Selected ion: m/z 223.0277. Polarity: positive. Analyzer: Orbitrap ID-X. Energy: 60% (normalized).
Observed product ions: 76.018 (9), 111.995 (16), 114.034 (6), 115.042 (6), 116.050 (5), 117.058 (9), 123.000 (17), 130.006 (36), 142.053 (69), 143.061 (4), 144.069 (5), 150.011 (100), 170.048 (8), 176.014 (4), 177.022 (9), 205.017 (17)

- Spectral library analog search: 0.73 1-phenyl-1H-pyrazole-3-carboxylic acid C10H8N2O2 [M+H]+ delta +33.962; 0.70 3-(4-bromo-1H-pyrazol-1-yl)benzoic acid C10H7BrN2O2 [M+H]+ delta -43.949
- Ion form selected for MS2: [M+H]+
- Deduce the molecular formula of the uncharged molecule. C10H7ClN2O2
- Which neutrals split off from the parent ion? H2O (water) to 205.017
- Best-matching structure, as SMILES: O=C(O)c1cccn1-c1ncccc1Cl
- Which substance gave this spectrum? 1-(3-chloropyridin-2-yl)-1H-pyrrole-2-carboxylic acid
